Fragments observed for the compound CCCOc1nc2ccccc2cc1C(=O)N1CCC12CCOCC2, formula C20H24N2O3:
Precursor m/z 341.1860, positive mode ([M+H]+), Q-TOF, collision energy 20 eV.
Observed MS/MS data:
- x = 214.088 h = 100
- x = 201.067 h = 38
- x = 172.041 h = 28
- x = 189.067 h = 20
- x = 243.114 h = 14
- x = 341.187 h = 12
- x = 299.140 h = 4
- x = 231.114 h = 4
- x = 190.062 h = 4
- x = 323.176 h = 2
